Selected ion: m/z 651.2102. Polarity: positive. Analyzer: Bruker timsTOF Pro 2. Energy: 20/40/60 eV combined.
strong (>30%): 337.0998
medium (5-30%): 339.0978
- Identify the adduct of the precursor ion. [2M+Na]+
- Neutral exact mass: 314.1100
- Formula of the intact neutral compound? C14H19FN2O3S
